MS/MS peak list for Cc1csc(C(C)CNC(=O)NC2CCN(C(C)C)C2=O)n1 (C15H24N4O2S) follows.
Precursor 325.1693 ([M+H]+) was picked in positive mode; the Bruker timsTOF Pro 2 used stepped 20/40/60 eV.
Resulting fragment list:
strong (>30%): 140.053 143.118 183.059
medium (5-30%): 72.081 112.022 126.038 127.046 157.080 325.170
weak (<5%): 73.011 99.056 169.097
